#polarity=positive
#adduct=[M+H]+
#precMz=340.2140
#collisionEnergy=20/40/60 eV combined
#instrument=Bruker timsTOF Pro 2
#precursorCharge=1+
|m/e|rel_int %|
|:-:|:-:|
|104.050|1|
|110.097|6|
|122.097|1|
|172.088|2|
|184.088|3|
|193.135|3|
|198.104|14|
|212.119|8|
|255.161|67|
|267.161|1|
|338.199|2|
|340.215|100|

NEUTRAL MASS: 339.2059
CANDIDATE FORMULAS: C19H25N5O (+2.4 ppm), C15H33NO5S (-3.6 ppm), C11H29N7O3S (+4.3 ppm); 21 CHNOPSFCl formulas within 10 ppm
FORMULA: C19H25N5O
FRAGMENTS: 255.161 C15H19N4+, 212.119 C13H14N3+, 198.104 C12H12N3+, 184.088 C11H10N3+, 110.097 C7H12N+
RDBE: 10
SMILES: CCN1CCC(N2CCC(c3nc(-c4ccccc4)n[nH]3)CC2)C1=O
